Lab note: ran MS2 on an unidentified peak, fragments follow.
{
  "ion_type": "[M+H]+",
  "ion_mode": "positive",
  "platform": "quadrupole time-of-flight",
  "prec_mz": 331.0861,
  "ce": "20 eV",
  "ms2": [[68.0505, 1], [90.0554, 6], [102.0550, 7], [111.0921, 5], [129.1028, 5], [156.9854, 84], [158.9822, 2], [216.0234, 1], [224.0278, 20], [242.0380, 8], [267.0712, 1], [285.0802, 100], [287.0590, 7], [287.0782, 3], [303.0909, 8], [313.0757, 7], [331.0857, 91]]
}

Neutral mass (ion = [M+H]+): 331.0861 - 1.0073 = 330.0788 Da.
Mass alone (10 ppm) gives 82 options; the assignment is C14H16ClFN2O4, error +1.7 ppm, RDBE 7.
Explained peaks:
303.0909 C13H17ClFN2O3+, loss of carbon monoxide (CO)
287.0590 C12H13ClFN2O3+, loss of C2H4O
285.0802 C13H15ClFN2O2+, loss of formic acid (or H2O + CO) (CH2O2)
242.0380 C11H10ClFNO2+, loss of C3H7NO2
224.0278 C11H8ClFNO+, loss of C3H9NO3
156.9854 C7H3ClFO+, loss of C7H14N2O3
102.0550 C4H8NO2+, loss of C10H9ClFNO2
Fragment-to-structure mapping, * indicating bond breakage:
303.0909 *CN(CC(*)N(C)CC(=O)O)C(=O)c1ccc(Cl)cc1F
287.0590 *C(CN(*)C(=O)c1ccc(Cl)cc1F)N(C)CC(=O)O
285.0802 *CN(C)C1CN(C(=O)c2ccc(Cl)cc2F)CC1O
242.0380 *C1CN(C(=O)c2ccc(Cl)cc2F)CC1O
All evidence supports C14H16ClFN2O4 with the connectivity CN(CC(=O)O)C1CN(C(=O)c2ccc(Cl)cc2F)CC1O.
